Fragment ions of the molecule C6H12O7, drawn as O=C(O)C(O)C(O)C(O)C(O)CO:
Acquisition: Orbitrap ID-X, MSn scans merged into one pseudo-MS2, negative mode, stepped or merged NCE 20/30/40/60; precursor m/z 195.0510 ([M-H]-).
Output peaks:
mz,intensity,formula
57.0343,22,C3H5O-
59.0134,25,C2H3O2-
75.0083,94,C2H3O3-
85.0291,8,C4H5O2-
87.0083,16,C3H3O3-
99.0084,24,C4H3O3-
129.0190,61,C5H5O4-
195.0505,100,C6H11O7-
